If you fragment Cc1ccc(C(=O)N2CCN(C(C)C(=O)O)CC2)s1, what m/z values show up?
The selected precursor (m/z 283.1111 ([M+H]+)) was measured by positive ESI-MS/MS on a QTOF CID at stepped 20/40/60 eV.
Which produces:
97.0110:7%
113.1075:8%
125.0059:100%
283.1117:8%
